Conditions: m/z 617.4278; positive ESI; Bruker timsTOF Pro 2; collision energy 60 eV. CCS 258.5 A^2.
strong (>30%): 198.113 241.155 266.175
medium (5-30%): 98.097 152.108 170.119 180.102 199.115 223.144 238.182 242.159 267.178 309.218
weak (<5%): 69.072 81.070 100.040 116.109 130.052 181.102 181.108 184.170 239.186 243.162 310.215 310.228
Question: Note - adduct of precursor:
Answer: [2M+H]+
Question: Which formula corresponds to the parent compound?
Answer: C17H28N2O3
Question: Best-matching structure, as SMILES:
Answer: CN1CC(C(=O)N2CCC(COC3CCCC3)CC2)CC1=O
